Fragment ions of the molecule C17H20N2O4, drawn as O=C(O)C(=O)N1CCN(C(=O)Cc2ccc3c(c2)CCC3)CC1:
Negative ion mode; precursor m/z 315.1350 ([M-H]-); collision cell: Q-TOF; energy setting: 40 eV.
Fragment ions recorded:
s > 30 %: 157.066
m 5–30 %: 131.086,170.097,172.112,188.108,243.149
w ≤ 5 %: 101.071,200.107
